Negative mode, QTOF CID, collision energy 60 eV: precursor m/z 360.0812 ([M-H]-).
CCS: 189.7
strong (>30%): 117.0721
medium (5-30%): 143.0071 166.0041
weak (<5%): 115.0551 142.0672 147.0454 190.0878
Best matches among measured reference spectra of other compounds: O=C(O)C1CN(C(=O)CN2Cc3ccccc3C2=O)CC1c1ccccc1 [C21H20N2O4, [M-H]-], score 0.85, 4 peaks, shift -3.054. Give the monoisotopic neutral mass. 361.0881. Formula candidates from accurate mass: C11H17FN7O2PS (-0.4 ppm), C19H17ClFNO3 (+1.0 ppm), C14H17F2N3O4S (-6.4 ppm); 110 CHNOPSFCl formulas within 10 ppm. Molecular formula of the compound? C19H17ClFNO3. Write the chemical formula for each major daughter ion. 147.0454 C9H7O2-, 143.0071 C7H5ClF-, 115.0551 C9H7-. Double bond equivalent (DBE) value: 11. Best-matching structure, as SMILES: O=C(O)C1CN(C(=O)Cc2c(F)cccc2Cl)CC1c1ccccc1. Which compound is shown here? rac-(3R,4R)-1-[2-(2-chloro-6-fluorophenyl)acetyl]-4-phenylpyrrolidine-3-carboxylic acid.
